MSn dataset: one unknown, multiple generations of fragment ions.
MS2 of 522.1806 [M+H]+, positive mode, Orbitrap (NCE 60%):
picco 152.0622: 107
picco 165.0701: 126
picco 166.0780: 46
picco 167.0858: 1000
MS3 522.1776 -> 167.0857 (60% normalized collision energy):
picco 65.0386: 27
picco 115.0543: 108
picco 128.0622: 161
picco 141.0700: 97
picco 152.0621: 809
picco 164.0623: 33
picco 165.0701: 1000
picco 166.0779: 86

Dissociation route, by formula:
C28H29ClN3O5+ -(C15H18ClN3O5)-> C13H11+
{"formula": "C28H28ClN3O5", "smiles": "O=C(COCC(=O)N1CCN(C(c2ccccc2)c2ccccc2)CC1)Nc1ccc(Cl)cc1C(=O)O"}
